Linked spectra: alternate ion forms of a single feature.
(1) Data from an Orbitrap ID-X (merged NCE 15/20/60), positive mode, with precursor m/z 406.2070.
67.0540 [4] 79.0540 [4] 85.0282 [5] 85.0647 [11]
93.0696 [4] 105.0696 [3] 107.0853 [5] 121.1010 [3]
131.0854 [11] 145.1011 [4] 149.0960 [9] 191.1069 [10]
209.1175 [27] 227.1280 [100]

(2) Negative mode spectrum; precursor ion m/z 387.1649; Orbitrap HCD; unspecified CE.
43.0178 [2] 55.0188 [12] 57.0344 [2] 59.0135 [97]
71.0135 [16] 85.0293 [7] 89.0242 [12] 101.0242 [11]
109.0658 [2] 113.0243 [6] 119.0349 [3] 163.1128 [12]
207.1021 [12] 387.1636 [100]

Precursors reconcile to 388.1732 from 406.2070 as [M+NH4]+; 388.1722 from 387.1649 as [M-H]-.
Q: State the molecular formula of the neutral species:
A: C18H28O9
Q: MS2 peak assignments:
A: from the [M-H]- precursor, 207.1021 C12H15O3-; 163.1128 C11H15O-; 71.0135 C3H3O2-; 59.0135 C2H3O2-; 55.0188 C3H3O-
Q: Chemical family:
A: Lipids and lipid-like molecules > Fatty Acyls > Fatty acyl glycosides
Q: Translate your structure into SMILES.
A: O=C(O)CC1CCC(=O)C1CC=CCCOC1OC(CO)C(O)C(O)C1O
Q: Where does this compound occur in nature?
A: Solanum tuberosum, Origanum vulgare, among others
